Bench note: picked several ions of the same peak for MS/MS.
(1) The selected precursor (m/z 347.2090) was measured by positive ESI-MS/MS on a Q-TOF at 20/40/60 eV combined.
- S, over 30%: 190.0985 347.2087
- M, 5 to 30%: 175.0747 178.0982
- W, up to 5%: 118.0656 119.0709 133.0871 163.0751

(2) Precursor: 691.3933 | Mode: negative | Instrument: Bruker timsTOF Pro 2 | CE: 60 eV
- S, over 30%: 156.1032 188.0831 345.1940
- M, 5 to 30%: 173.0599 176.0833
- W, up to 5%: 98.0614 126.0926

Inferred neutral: 346.2017 from 347.2090 as [M+H]+; 346.2003 from 691.3933 as [2M-H]-
Q: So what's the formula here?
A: C18H26N4O3
Q: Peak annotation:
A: from the [M+H]+ precursor, 190.0985 C10H12N3O+, 178.0982 C9H12N3O+
Q: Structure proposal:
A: CCC1CC(C(=O)NCc2c(C)nc3c(c2C)c(=O)[nH]n3C)CCO1
Q: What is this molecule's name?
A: 2-ethyl-N-({1,4,6-trimethyl-3-oxo-1H,2H,3H-pyrazolo[3,4-b]pyridin-5-yl}methyl)oxane-4-carboxamide
